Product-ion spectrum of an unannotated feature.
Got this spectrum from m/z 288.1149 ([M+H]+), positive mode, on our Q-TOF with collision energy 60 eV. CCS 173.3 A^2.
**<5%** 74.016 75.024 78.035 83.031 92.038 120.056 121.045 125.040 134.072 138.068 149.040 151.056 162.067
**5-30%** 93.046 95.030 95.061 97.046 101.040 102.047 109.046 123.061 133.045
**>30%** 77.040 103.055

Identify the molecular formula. C15H14FN3O2
Predicted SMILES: Cc1ccc(C(=O)NC2COc3ccc(F)cc3C2)nn1
